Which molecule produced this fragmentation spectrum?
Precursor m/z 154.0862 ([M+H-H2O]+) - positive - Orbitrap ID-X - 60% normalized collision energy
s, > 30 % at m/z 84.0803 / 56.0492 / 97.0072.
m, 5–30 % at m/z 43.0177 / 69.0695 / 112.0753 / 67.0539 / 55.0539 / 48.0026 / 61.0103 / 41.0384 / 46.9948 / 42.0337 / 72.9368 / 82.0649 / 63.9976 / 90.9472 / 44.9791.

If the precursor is [M+H-H2O]+, then M = 154.0862 + 17.0033 = 171.0895 Da.
Lone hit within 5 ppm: C8H13NO3; error -0.3 ppm; RDBE 3.
My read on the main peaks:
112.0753 C6H10NO+, loss of ketene (C2H2O)
84.0803 C5H10N+, loss of C3H2O2; tetrahydropyridinium (piperidine type)
69.0695 C5H9+, loss of C3H3NO2
67.0539 C5H7+, loss of C3H5NO2
56.0492 C3H6N+, loss of C5H6O2
55.0539 C4H7+, loss of C4H5NO2
43.0177 C2H3O+, loss of C6H9NO
42.0337 C2H4N+, loss of C6H8O2
41.0384 C3H5+, loss of C5H7NO2
Spectrum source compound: CC(=O)N1CCCC(C(=O)O)C1, C8H13NO3.
